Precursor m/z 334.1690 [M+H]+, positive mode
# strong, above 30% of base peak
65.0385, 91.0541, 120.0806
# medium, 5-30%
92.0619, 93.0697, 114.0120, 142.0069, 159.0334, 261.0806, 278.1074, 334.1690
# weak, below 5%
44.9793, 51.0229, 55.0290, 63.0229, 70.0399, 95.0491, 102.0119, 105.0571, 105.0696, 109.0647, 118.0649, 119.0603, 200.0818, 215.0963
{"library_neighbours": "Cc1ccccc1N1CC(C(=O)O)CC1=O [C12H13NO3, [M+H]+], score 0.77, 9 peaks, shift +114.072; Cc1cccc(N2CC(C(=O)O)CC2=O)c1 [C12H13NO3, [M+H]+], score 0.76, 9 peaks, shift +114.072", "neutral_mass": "333.1623", "candidate_formulas": "C13H21F2N5O3 (+1.4 ppm), C16H23N5OS (-1.8 ppm), C11H23F4N5S (+2.1 ppm), C11H26F2N3O4P (-3.5 ppm); 17 CHNOPSFCl formulas within 5 ppm", "formula": "C16H23N5OS", "precursor_ion": "C16H24N5OS+", "diagnostic_ions": "91.0541 = benzyl/tropylium", "rdbe": "8", "smiles": "Cc1ccc(CNn2cnnc2SCC(=O)NC(C)(C)C)cc1", "instrument": "Orbitrap ID-X, MSn scans merged into one pseudo-MS2", "collision_energy": "merged NCE 20/30/40/60"}
